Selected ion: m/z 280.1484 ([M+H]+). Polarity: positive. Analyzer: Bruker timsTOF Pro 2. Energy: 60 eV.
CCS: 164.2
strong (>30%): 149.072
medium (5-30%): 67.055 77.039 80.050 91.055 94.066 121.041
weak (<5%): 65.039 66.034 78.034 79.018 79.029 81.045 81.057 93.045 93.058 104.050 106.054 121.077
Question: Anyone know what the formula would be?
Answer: C14H21N3OS
Question: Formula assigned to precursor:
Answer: C14H22N3OS+
Question: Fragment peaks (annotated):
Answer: 149.072 C8H9N2O+; 121.041 C6H5N2O+; 80.050 C5H6N+
Question: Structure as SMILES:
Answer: CC1CN(C(=O)c2[nH]nc3c2CCCC3)CC(C)S1
Question: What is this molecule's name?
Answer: 3-(2,6-dimethylthiomorpholine-4-carbonyl)-4,5,6,7-tetrahydro-2H-indazole
